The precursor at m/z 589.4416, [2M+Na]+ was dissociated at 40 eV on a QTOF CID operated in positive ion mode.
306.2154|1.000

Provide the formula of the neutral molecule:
C15H29N3O2
Determine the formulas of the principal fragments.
306.2154 C15H29N3NaO2+
